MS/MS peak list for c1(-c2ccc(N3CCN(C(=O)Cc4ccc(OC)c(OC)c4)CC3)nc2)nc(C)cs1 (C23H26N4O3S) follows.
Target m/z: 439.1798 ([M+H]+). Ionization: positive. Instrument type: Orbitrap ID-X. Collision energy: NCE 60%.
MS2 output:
dominant, over 30%: 151.0751 218.0747
intermediate, 5 to 30%: 261.1169
minor, up to 5%: 70.0648 107.0489 192.0586 214.0721 244.0904
